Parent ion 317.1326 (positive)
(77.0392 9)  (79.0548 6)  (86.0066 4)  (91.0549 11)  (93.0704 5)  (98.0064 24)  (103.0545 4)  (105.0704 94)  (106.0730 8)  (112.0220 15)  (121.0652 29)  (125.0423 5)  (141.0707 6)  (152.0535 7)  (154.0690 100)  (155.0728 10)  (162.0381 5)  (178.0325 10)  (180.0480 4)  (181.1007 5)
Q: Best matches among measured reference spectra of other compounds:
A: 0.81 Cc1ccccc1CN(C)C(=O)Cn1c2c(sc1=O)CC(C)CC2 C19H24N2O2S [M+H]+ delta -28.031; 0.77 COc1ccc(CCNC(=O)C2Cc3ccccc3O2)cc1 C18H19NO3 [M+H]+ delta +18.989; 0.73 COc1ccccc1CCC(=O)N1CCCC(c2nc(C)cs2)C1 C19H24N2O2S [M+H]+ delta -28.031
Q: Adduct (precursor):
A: [M+H]+
Q: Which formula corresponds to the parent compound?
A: C17H20N2O2S
Q: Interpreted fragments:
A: 178.0325 C9H8NOS+; 154.0690 C8H12NS+; 121.0652 C8H9O+; 112.0220 C5H6NS+; 105.0704 C8H9+; 98.0064 C4H4NS+; 91.0549 C7H7+; 77.0392 C6H5+
Q: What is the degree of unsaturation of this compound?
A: 9
Q: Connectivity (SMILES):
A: O=C(NCc1cccc(CO)c1)c1scnc1C1CCCC1
Q: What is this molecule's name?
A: 4-cyclopentyl-N-{[3-(hydroxymethyl)phenyl]methyl}-1,3-thiazole-5-carboxamide
Q: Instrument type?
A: Bruker timsTOF Pro 2
Q: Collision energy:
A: 40 eV
Q: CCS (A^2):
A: 177.5
